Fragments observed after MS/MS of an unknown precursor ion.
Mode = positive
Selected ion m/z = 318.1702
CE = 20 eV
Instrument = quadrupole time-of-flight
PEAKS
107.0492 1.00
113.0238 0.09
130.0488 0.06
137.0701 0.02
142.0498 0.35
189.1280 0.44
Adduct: [M+H]+
Formula: C18H23NO4
Groups: carboxylic acid, amide, benzene ring
Smiles: c1(OC2CCCCC2)ccc(CNC(=O)C2(C(=O)O)CC2)cc1
Name: 1-({[4-(cyclohexyloxy)phenyl]methyl}carbamoyl)cyclopropane-1-carboxylic acid
